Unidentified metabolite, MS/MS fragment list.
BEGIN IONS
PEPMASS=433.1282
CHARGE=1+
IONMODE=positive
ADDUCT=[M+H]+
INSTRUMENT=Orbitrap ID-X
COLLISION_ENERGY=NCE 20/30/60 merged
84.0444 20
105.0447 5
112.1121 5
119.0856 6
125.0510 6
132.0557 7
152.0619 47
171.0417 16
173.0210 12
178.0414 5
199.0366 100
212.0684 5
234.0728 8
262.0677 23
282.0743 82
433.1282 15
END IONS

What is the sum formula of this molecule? C21H16F4N4O2. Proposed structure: CC1=C(C(=O)Nc2cc3cn[nH]c3cc2F)C(c2ccc(C(F)(F)F)cc2)CC(=O)N1.
